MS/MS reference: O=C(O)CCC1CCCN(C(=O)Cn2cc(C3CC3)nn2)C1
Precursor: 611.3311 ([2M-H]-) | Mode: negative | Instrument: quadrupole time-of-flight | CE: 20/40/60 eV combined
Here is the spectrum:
148.051 : 3
156.104 : 14
205.135 : 2
305.163 : 100
CCS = 242.1
